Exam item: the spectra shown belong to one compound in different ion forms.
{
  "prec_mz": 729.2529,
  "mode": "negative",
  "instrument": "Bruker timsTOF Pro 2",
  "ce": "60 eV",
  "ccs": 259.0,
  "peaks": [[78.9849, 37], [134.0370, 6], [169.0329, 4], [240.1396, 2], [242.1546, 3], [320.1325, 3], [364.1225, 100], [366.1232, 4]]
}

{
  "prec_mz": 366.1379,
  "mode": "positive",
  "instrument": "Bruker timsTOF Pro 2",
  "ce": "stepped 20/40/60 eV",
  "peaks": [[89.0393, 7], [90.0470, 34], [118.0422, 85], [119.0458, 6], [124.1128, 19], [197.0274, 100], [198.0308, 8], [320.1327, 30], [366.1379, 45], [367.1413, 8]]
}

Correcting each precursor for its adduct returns 365.1301 from 729.2529 as [2M-H]-, 365.1306 from 366.1379 as [M+H]+.
Question: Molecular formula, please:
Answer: C18H23NO5S
Question: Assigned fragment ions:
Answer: from the [M+H]+ precursor, 320.1327 C17H22NO3S+, 197.0274 C9H9O3S+, 124.1128 C8H14N+, 118.0422 C8H6O+, 90.0470 C7H6+
Question: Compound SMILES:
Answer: S(C)(=O)(=O)Cc1ccc(C(=O)N2C(C(=O)O)CC3CCCCC32)cc1
